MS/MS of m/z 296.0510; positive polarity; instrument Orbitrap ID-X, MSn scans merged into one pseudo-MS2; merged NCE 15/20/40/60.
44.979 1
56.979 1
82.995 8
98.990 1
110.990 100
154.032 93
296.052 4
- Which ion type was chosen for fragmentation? [M+H]+
- Monoisotopic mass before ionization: 295.0434
- Anyone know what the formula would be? C14H14ClNO2S
- What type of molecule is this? Thiophenes / Thiophene carboxylic acids and derivatives
- Annotation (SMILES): Cc1cc(Cl)ccc1OCCNC(=O)c1cccs1
